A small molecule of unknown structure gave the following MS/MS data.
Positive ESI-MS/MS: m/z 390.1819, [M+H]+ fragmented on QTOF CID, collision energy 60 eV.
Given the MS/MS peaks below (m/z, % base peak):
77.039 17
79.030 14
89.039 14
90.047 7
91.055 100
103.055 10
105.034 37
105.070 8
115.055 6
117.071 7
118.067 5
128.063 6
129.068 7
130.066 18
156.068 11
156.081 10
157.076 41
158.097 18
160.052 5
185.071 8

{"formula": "C23H23N3O3", "smiles": "O=C(c1ccc(Cn2cccn2)cc1)N1CCC(C(=O)O)(c2ccccc2)CC1"}
